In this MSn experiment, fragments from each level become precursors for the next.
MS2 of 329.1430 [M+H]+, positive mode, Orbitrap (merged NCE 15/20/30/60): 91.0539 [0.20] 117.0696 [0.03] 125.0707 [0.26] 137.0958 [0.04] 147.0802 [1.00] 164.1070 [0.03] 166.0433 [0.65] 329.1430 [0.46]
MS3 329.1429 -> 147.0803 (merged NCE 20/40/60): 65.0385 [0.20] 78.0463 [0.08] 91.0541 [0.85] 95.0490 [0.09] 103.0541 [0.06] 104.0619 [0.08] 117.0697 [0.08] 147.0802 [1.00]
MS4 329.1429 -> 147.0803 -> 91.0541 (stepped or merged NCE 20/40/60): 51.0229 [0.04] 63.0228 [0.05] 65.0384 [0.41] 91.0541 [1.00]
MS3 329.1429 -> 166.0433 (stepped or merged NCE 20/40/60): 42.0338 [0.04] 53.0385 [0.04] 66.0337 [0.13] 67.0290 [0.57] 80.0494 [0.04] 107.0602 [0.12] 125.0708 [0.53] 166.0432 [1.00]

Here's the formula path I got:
C17H21N4OS+ -(C7H10N4S)-> C10H11O+ -(C3H4O)-> C7H7+
C17H21N4OS+ -(C10H13NO)-> C7H8N3S+
- Empirical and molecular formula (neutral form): C17H20N4OS
- Molecular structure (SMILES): Cc1cc(C)nc(NC(=S)NC(=O)c2ccc(C(C)C)cc2)n1
